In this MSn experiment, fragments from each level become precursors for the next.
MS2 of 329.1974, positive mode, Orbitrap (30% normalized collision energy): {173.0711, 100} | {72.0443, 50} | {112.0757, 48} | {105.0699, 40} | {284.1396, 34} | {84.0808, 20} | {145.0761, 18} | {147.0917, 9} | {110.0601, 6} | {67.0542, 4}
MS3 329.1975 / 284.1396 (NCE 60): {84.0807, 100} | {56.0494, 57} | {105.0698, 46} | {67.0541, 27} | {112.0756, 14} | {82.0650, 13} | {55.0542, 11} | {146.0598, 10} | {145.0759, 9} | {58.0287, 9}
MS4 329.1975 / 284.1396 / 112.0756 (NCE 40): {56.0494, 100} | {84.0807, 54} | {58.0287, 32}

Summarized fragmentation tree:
C18H25N4O2+, minus C2H7N gives C16H18N3O2+, minus C10H8N2O gives C6H10NO+
Ionized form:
[M+H]+
Formula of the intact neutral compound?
C18H24N4O2
Propose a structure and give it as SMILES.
Cc1ccccc1Cc1noc(C2CCN(C(=O)N(C)C)CC2)n1
